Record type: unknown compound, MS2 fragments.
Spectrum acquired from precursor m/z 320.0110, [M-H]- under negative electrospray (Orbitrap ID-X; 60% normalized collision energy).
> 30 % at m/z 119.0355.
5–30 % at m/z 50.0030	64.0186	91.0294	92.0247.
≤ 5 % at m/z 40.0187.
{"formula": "C13H9Cl2N5O", "groups": "amide; benzene ring; aryl chloride", "smiles": "O=C(NCc1ccc(Cl)cc1Cl)c1ccc2nncn2n1"}
